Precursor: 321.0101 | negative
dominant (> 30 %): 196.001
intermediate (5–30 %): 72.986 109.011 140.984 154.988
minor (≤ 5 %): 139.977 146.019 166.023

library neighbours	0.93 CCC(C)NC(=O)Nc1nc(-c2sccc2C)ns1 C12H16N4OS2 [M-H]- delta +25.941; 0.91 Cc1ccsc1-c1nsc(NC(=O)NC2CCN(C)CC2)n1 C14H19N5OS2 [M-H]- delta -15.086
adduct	[M-H]-
neutral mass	322.0170
candidate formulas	C10H9F3N4OS2 (+1.2 ppm), C9H14ClF2O6P (-3.4 ppm), C15H6N4O3S (+4.1 ppm); 107 CHNOPSFCl formulas within 10 ppm
formula	C10H9F3N4OS2
fragments	196.001 C7H6N3S2-
smiles	Cc1ccsc1-c1nsc(NC(=O)NCC(F)(F)F)n1
instrument	Bruker timsTOF Pro 2
collision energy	40 eV
ccs	249.1
